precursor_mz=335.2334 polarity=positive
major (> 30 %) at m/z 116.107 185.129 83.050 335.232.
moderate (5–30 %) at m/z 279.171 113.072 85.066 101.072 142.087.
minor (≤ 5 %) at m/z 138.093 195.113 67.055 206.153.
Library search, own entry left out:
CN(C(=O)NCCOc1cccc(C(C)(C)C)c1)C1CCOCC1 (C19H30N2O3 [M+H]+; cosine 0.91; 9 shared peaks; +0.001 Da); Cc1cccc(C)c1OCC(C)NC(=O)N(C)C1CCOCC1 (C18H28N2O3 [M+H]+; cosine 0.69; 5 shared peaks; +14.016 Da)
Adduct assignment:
[M+H]+
Neutral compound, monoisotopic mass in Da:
334.2256
Formula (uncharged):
C19H30N2O3
What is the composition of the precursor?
C19H31N2O3+
Structure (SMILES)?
CN(C(=O)NCCOc1ccccc1C(C)(C)C)C1CCOCC1
Instrument:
Bruker timsTOF Pro 2
Collision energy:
stepped 20/40/60 eV
CCS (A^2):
270.6
